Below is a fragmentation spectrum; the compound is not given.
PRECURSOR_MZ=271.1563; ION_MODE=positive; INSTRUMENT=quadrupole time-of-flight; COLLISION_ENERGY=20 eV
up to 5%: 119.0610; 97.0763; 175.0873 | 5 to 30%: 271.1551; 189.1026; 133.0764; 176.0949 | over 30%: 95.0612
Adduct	[M+H]+
Formula	C15H18N4O
Groups	lactam; aniline nitrogen; benzene ring; pyrazole
Smiles	CC1CN(Cc2ccnn2C)c2ccccc2NC1=O
